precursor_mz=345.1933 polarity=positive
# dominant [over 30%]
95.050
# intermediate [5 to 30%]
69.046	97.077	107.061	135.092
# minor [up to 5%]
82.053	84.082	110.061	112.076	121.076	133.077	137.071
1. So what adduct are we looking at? [M+H]+
2. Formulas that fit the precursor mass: C10H26ClFN8O2 (+2.6 ppm), C17H32Cl2F2 (+3.2 ppm), C18H24N4O3 (+3.4 ppm), C15H30F2O4S (+8.0 ppm); 42 CHNOPSFCl formulas within 10 ppm
3. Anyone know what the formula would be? C18H24N4O3
4. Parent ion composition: C18H25N4O3+
5. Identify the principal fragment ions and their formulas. 135.092 C8H11N2+, 97.077 C5H9N2+, 95.050 C6H7O+
6. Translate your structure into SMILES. CCN1C(=O)CC(C(=O)NCc2ccc(C)o2)C1c1nccn1CC
7. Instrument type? Bruker timsTOF Pro 2
8. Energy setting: 60 eV
9. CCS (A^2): 188.2
